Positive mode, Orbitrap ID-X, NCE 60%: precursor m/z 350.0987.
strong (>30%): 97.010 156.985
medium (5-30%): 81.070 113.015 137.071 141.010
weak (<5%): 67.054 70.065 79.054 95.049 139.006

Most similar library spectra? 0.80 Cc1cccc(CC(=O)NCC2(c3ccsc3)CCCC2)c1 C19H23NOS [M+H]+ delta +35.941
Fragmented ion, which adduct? [M+H]+
What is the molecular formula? C18H20ClNO2S
Main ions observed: 81.070 C6H9+, 79.054 C6H7+
Q: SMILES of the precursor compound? O=C(COc1ccc(Cl)cc1)NCC1(c2ccsc2)CCCC1
